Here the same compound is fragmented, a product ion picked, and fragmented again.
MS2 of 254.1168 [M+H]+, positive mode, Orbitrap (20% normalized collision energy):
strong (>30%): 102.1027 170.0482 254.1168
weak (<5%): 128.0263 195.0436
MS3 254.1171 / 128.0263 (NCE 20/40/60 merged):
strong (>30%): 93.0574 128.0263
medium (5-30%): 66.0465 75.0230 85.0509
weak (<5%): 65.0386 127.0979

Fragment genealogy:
C11H17ClN5+, minus C5H10N4 gives C6H7ClN+
{"formula": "C11H16ClN5", "name": "chlorguanide", "smiles": "CC(C)N=C(N)N=C(N)Nc1ccc(Cl)cc1"}
